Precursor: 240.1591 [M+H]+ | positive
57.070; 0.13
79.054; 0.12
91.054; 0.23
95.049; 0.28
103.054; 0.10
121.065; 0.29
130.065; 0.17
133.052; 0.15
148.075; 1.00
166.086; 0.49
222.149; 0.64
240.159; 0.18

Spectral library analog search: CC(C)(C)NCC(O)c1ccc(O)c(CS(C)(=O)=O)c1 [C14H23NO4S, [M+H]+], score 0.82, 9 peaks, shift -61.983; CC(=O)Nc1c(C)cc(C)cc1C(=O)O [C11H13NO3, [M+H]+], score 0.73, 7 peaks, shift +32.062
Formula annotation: C13H21NO3
Best-matching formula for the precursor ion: C13H22NO3+
Peak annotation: 222.149 C13H20NO2+, 166.086 C9H12NO2+, 148.075 C9H10NO+
Characteristic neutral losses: H2O (water) to 222.149
Is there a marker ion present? 91.054 = benzyl/tropylium; 57.070 = butyl cation
Superclass/class: Benzene and substituted derivatives / Benzyl alcohols
SMILES: CC(C)(C)NCC(O)c1ccc(O)c(CO)c1
Putative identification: Salbutamol
MS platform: Orbitrap ID-X, MSn scans merged into one pseudo-MS2
Collision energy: merged NCE 15/20/40/60
